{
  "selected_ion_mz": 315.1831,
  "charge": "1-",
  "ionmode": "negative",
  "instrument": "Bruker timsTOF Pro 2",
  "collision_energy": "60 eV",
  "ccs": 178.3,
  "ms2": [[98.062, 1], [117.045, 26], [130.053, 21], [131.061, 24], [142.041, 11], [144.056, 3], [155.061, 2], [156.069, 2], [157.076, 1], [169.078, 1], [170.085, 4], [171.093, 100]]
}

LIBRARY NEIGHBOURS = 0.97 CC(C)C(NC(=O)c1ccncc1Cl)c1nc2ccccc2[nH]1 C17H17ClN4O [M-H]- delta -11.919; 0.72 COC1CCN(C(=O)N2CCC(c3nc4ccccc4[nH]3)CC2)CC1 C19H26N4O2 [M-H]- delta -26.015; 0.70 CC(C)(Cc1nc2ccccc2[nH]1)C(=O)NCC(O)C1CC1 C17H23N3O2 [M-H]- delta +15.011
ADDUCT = [M-H]-
FORMULA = C17H24N4O2
FRAGMENTS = 171.093 C11H11N2-; 142.041 C8H4N3-; 131.061 C8H7N2-; 130.053 C8H6N2-; 117.045 C7H5N2-
GROUPS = alcohol, urea, benzene ring, piperidine, imidazole
SMILES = CC(C)C(NC(=O)N1CCCC(O)C1)c1nc2ccccc2[nH]1
NAME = N-[1-(1H-1,3-benzodiazol-2-yl)-2-methylpropyl]-3-hydroxypiperidine-1-carboxamide
